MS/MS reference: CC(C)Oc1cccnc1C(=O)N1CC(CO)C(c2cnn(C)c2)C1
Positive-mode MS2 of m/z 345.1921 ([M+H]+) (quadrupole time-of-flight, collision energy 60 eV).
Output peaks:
strong (>30%): 94.0290
medium (5-30%): 153.1027 147.0918 135.0918 132.0686 122.0238 121.0763 106.0656 95.0608 83.0608 77.0393
weak (<5%): 131.0605 112.0398 94.0650 93.0574 80.0504
